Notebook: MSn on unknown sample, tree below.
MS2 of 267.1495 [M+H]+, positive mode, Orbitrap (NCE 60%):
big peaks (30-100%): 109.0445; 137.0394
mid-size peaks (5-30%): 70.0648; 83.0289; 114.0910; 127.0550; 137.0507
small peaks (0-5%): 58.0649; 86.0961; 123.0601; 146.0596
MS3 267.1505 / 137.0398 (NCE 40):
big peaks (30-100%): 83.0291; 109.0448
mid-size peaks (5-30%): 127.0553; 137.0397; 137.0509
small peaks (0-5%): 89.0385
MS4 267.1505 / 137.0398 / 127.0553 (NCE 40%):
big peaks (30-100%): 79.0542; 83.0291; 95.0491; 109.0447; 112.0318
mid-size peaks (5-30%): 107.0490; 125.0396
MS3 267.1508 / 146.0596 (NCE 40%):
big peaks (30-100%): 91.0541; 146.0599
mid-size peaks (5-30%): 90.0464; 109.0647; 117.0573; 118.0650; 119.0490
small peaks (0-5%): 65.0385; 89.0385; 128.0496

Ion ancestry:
C14H20FN2O2+, minus C6H14N2O gives C8H6FO+
C14H20FN2O2+, minus C5H12FNO gives C9H8NO+
Q: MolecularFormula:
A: C14H19FN2O2
Q: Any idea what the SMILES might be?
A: Cc1cc(C(=O)NCC2CN(C)CCO2)ccc1F
